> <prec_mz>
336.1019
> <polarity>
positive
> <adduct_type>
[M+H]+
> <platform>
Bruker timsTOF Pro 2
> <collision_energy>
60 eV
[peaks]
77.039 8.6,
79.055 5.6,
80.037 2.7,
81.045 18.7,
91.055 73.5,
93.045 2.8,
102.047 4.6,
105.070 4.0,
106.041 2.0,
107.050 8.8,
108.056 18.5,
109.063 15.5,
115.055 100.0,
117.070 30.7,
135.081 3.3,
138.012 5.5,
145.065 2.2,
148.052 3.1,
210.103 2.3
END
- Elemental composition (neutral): C15H17N3O4S
- Candidate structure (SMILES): CC(C)(C(=O)O)c1ccc(S(=O)(=O)NCc2ncccn2)cc1
